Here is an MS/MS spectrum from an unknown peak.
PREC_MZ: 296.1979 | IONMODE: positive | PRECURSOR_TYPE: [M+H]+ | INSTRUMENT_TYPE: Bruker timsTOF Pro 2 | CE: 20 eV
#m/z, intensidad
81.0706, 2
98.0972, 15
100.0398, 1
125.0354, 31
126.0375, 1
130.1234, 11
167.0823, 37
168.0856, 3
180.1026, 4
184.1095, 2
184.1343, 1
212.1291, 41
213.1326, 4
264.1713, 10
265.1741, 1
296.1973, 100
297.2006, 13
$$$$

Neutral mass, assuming [M+H]+: 296.1979 - 1.0073 = 295.1906 Da.
14 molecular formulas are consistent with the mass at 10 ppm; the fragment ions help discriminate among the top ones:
C8H25N9OS +1.2 ppm, 69%
C15H25N3O3 +3.5 ppm, 87%
C10H26ClN7O +6.4 ppm, 84%
C9H26N7O2P +7.0 ppm, 48%
C8H22FN9O2 +8.7 ppm, 47%
m/z 184.1095 cannot arise from C10H26ClN7O, but from C15H25N3O3 it is readily C8H14N3O2+.
Formula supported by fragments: C15H25N3O3, +3.5 ppm, RDBE 5.
Can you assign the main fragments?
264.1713 C14H22N3O2+, loss of methanol (CH4O)
167.0823 C8H11N2O2+, loss of C7H15NO
130.1234 C7H16NO+, loss of C8H10N2O2
125.0354 C5H5N2O2+, loss of C10H21NO
98.0972 C6H12N+, loss of C9H14N2O3
The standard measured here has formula C15H25N3O3 and structure COC1CN(C(=O)CCc2nc(C(C)C)no2)CCC1C.
